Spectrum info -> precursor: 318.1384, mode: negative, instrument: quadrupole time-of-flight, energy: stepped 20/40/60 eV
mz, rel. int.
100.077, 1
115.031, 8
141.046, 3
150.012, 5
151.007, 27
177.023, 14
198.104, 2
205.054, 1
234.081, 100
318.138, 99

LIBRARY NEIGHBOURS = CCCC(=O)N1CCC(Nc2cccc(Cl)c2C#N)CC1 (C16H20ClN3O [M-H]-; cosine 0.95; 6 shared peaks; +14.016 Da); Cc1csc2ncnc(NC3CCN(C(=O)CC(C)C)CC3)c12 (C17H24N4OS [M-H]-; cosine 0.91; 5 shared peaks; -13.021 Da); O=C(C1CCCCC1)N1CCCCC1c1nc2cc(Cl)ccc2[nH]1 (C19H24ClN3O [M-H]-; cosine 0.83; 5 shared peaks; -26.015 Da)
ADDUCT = [M-H]-
FORMULA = C17H22ClN3O
RDBE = 8
GROUPS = amide, aniline nitrogen, nitrile, benzene ring, piperidine, aryl chloride
SMILES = CC(C)CC(=O)N1CCC(Nc2ccc(C#N)c(Cl)c2)CC1
